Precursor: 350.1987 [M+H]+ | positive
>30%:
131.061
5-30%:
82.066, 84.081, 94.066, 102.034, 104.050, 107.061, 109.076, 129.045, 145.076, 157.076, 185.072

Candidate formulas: C14H28ClF4N3 (+1.8 ppm), C16H31NO5S (-2.5 ppm), C20H23N5O (+3.3 ppm), C20H31NS2 (+4.7 ppm); 27 CHNOPSFCl formulas within 10 ppm
What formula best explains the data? C20H23N5O
Which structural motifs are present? lactam, tertiary amine, nitrile, benzene ring, piperidine, pyrazole
Give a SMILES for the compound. Cc1n[nH]cc1C1CCN(C2CCN(c3ccc(C#N)cc3)C2=O)CC1
Instrument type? Bruker timsTOF Pro 2
Collision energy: 60 eV
